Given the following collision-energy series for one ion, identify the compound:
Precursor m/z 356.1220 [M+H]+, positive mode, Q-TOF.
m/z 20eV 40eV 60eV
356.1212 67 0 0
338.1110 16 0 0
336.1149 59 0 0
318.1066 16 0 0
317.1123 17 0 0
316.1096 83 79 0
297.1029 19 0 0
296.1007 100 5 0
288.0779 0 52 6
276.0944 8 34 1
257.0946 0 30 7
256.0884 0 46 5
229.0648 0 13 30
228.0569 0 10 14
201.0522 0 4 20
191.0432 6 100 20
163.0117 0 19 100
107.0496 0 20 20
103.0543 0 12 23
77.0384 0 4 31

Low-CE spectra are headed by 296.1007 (C14H13F3N3O+); high-CE spectra are headed by 163.0117 (C5H2F3N2O+).
Give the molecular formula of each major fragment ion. 338.1110 C16H15F3N3O2+, 336.1149 C16H16F2N3O3+, 316.1096 C16H15FN3O3+, 296.1007 C14H13F3N3O+, 288.0779 C14H11FN3O3+, 276.0944 C14H12F2N3O+, 257.0946 C14H13N2O3+, 256.0884 C14H11FN3O+
Assigned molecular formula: C16H16F3N3O3
Canonical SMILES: CCn1ncc(C(=O)Nc2ccc(CCC(=O)O)cc2)c1C(F)(F)F
Any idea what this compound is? 3-{4-[1-ethyl-5-(trifluoromethyl)-1H-pyrazole-4-amido]phenyl}propanoic acid
